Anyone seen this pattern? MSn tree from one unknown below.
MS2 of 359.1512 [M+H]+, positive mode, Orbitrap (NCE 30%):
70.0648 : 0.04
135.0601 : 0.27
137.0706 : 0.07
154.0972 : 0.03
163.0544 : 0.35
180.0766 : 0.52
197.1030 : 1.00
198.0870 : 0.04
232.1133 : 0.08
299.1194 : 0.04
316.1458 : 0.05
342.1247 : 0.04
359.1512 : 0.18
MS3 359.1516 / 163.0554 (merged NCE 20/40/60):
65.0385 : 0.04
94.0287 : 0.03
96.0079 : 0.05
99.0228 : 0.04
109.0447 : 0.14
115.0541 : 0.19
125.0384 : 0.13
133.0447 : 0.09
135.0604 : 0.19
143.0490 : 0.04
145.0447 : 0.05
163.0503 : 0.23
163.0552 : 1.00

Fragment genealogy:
C18H20FN4O3+, minus C8H12N4O2 gives C10H8FO+
Formula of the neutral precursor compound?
C18H19FN4O3
Tentative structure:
O=C(CC=Cc1ccccc1F)NC1CCN(c2cc(=O)[nH]c(=O)[nH]2)C1
Compound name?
N-[(3S)-1-(2,6-dioxo-1,2,3,6-tetrahydropyrimidin-4-yl)pyrrolidin-3-yl]-4-(2-fluorophenyl)but-3-enamide
